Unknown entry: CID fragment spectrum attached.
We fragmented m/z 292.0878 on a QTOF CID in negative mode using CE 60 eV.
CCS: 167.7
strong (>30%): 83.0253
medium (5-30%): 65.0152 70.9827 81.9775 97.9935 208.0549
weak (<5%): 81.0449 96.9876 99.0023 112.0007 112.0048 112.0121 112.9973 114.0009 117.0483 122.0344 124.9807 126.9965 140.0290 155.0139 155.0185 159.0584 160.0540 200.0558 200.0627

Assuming [M-H]-, subtracting the adduct gives 292.0878 + 1.0073 = 293.0951 Da for the neutral.
Candidate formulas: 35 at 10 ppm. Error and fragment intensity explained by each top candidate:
C12H15N5O2S +1.5 ppm, 99%
C9H16FN5O3S -2.4 ppm, 100%
C10H20N3O3PS -4.2 ppm, 98%
C7H16ClN9S +4.4 ppm, 97%
Equal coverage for C12H15N5O2S and C9H16FN5O3S in the MS/MS; the formula we report is C12H15N5O2S (+1.5 ppm, RDBE 8).
Here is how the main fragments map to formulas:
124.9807 C4HN2OS-, loss of C8H13N3O
97.9935 C3H2N2S-, loss of C9H12N3O2
81.9775 C3NS-, loss of C9H14N4O2
65.0152 C3HN2-, loss of C9H13N3O2S
Hence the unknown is O=C(c1csc(NC(C)=O)n1)N(C)Cc1cnn(C)c1, corresponding to C12H15N5O2S.
